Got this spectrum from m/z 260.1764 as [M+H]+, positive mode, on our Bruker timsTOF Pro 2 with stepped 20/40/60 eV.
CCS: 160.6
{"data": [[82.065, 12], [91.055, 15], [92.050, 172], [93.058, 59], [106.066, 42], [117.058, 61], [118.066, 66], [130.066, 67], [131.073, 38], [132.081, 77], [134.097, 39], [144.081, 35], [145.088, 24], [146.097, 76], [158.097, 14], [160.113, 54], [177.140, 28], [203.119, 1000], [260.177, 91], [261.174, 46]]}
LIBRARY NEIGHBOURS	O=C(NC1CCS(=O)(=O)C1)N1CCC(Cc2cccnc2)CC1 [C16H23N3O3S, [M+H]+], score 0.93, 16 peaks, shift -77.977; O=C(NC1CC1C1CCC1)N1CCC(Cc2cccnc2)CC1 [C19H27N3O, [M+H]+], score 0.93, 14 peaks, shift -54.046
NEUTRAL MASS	259.1685
FORMULA	C15H21N3O
FRAGMENTS	203.119 C12H15N2O+, 146.097 C10H12N+, 132.081 C9H10N+, 130.066 C9H8N+, 92.050 C6H6N+
SMILES	C=CCNC(=O)N1CCC(Cc2cccnc2)CC1
